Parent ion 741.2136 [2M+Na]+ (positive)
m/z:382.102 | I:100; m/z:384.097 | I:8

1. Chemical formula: C15H19F2N3O3S
2. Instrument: Bruker timsTOF Pro 2
3. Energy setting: 40 eV
4. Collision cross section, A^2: 258.9
